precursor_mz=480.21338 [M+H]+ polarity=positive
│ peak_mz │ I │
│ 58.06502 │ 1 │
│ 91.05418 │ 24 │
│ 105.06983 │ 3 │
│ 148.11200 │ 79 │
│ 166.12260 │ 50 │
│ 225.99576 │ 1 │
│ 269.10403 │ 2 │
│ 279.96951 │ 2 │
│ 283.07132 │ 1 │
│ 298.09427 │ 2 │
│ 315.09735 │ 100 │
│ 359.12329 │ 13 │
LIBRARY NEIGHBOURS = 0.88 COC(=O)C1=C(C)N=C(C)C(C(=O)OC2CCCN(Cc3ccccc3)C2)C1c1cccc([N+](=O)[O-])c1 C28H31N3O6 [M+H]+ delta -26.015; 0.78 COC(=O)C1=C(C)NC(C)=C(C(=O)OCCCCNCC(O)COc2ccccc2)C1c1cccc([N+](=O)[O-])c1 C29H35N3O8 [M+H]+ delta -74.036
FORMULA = C26H29N3O6
PRECURSOR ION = C26H30N3O6+
FRAGMENTS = 359.12329 C18H19N2O6+, 315.09735 C16H15N2O5+, 166.12260 C10H16NO+, 148.11200 C10H14N+, 105.06983 C8H9+, 91.05418 C7H7+
CLASS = Pyridines and derivatives / Hydropyridines
NAME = Nicardipine
SMILES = COC(=O)C1=C(C)NC(C)=C(C(=O)OCCN(C)Cc2ccccc2)C1c1cccc([N+](=O)[O-])c1
INSTRUMENT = Orbitrap ID-X
COLLISION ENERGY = NCE 30
